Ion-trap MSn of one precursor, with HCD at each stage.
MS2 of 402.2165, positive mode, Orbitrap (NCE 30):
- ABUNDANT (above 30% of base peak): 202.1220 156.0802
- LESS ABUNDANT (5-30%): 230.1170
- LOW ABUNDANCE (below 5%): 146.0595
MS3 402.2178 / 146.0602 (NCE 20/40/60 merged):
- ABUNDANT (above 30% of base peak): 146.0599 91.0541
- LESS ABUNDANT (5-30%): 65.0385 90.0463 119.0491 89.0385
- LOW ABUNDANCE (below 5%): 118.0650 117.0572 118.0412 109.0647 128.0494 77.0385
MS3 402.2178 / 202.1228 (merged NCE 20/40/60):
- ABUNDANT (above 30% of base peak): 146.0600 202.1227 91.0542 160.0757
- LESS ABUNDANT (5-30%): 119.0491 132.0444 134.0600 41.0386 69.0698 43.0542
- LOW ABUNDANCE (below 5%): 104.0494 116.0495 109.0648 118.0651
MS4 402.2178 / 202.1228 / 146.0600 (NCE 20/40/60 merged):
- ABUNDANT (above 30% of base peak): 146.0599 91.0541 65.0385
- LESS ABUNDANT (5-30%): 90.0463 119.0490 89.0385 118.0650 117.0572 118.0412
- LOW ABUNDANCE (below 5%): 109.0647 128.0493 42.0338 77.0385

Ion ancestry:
C25H28N3O2+, minus C16H20N2O gives C9H8NO+
C25H28N3O2+, minus C12H12N2O gives C13H16NO+, minus C4H8 gives C9H8NO+
Adduct: [M+H]+
Formula: C25H27N3O2
Smiles: CC(C)CC(C(=O)N1CCc2[nH]c3ccccc3c2C1)N1Cc2ccccc2C1=O
